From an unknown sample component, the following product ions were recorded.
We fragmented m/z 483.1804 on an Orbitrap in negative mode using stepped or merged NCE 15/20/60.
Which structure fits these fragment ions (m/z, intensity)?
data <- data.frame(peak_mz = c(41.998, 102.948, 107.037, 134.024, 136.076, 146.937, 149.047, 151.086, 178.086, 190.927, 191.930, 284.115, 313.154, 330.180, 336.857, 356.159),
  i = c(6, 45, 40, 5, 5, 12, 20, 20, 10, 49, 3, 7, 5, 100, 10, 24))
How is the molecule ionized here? [M-H]-
Which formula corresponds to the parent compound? C25H29ClN4O4
Propose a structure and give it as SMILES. CCOc1ccc(NC(=O)CC2C(=O)NC3CCCCC3N2C(=O)Nc2cccc(Cl)c2)cc1
